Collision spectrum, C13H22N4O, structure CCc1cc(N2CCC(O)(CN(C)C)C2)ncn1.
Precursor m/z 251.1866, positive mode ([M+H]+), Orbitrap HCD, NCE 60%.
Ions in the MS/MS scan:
dominant: [58.065 [C3H8N+],136.087 [C7H10N3+]]
intermediate: [150.102 [C8H12N3+],188.118 [C11H14N3+],189.126 [C11H15N3+],192.113 [C10H14N3O+]]
minor: [108.068 [C6H8N2+],190.134 [C11H16N3+]]
